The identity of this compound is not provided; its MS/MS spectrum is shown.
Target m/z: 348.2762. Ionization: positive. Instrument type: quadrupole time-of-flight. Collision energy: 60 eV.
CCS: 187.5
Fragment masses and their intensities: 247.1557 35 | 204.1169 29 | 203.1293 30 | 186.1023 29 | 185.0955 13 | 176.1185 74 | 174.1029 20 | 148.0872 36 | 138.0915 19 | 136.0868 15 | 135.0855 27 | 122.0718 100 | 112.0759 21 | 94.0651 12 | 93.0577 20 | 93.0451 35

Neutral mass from [M+H]+: 348.2762 - 1.0073 = 347.2689 Da.
Tolerance 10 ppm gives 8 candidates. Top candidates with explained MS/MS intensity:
C19H33N5O +1.2 ppm, 81%
C17H38N3O2P -3.6 ppm, 26%
C19H38FNOS +9.0 ppm, 22%
C19H33N5O is favoured by the fragmentation data (+1.2 ppm; RDBE 6).
With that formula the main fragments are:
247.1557 C13H19N4O+, loss of C6H15N
203.1293 C11H15N4+, loss of C8H19NO
186.1023 C11H12N3+, loss of C8H22N2O
176.1185 C10H14N3+, loss of C9H20N2O
174.1029 C10H12N3+, loss of C9H22N2O
148.0872 C8H10N3+, loss of C11H24N2O
122.0718 C6H8N3+, loss of C13H26N2O
112.0759 C6H10NO+, loss of C13H24N4
93.0451 C5H5N2+, loss of C14H29N3O
So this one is N-{2-[bis(propan-2-yl)amino]ethyl}-1-(2-methylpyrimidin-4-yl)piperidine-4-carboxamide, C19H33N5O, with SMILES O=C(NCCN(C(C)C)C(C)C)C1CCN(c2ccnc(C)n2)CC1.
